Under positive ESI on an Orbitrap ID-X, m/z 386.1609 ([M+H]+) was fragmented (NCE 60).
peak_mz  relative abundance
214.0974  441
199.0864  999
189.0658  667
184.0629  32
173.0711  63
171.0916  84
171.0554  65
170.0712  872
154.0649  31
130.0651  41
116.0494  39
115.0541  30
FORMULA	C22H19N5O2
SMILES	O=C(NCCn1nc(-c2ccccc2)ccc1=O)c1cc(-c2ccccc2)n[nH]1
